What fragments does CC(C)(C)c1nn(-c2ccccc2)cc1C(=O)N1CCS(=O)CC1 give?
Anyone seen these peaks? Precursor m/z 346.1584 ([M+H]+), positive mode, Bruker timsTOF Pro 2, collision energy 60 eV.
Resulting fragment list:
144.0449   44
145.0764   32
157.0774   41
158.0839   36
171.0561   100
185.1077   78
199.1238   39
227.1175   36
CCS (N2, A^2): 184.4
